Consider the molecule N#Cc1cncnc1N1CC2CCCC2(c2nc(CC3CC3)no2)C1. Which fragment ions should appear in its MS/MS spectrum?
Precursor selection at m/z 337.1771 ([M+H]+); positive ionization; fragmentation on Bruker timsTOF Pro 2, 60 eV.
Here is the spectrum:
moderate [5-30%]: 79.029, 81.070, 91.054, 93.070, 94.040
major [>30%]: 77.039, 121.051, 133.051
Collision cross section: 187.7
